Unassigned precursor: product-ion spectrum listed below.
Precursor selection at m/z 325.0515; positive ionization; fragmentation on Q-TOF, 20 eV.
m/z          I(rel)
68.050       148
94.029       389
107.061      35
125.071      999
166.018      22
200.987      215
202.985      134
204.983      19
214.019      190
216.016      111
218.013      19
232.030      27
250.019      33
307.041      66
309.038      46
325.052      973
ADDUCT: [M+H]+
NEUTRAL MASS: 324.0432
PRECURSOR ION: C15H15Cl2N2O2+
FORMULA: C15H14Cl2N2O2
GROUPS: amide; alcohol; benzene ring; aryl chloride
SMILES: CN(C(=O)c1cc[nH]c1)C1c2cc(Cl)cc(Cl)c2CC1O
